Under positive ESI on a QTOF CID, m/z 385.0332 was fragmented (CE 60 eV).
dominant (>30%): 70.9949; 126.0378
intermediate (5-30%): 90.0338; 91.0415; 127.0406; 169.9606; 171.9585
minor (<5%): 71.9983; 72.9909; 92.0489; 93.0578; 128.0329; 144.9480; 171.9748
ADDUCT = [M+H]+
FORMULA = C14H17BrN4O2S
SMILES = CCc1nc(CNC(=O)NCc2cc(Br)cnc2OC)cs1
NAME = 1-[(5-bromo-2-methoxypyridin-3-yl)methyl]-3-[(2-ethyl-1,3-thiazol-4-yl)methyl]urea
